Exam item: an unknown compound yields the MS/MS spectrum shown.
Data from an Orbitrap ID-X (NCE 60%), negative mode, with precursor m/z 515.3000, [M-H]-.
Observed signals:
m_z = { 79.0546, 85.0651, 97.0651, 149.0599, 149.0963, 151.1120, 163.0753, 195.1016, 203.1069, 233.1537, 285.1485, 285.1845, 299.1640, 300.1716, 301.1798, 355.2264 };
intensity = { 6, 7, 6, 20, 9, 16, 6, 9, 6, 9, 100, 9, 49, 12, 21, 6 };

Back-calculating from [M-H]-, 515.3000 + 1.0073 yields a neutral mass of 516.3073 Da.
The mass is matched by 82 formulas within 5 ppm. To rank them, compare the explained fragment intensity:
C31H45FO3S -0.1 ppm, 100%
C26H46ClFN4OS +1.5 ppm, 100%
C25H46FN4O2PS +1.9 ppm, 100%
C30H44O7 -2.8 ppm, 100%
Fragment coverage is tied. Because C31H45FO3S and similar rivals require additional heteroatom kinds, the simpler C30H44O7 is chosen (-2.8 ppm; RDBE 9).
So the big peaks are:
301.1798 C19H25O3-, loss of C11H18O4
299.1640 C19H23O3-, loss of C11H20O4
285.1485 C18H21O3-, loss of C12H22O4
151.1120 C10H15O-, loss of C20H28O6
149.0599 C9H9O2-, loss of C21H34O5
Identification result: Ganoderic acid A (C30H44O7) with SMILES CC(CC(=O)CC(C)C1CC(O)C2(C)C3=C(C(=O)CC12C)C1(C)CCC(=O)C(C)(C)C1CC3O)C(=O)O.
Positional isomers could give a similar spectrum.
